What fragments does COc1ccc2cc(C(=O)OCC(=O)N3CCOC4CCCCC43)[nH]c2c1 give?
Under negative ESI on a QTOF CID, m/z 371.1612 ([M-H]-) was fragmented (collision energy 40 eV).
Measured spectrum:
#,m/z,norm. int.
1,146.061,100
2,131.038,97
3,188.035,32
4,202.051,30
5,187.027,18
6,159.032,14
7,190.052,12
8,171.033,7
9,130.030,5
10,174.055,4
11,140.108,4
12,230.045,2
CCS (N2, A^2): 190.9
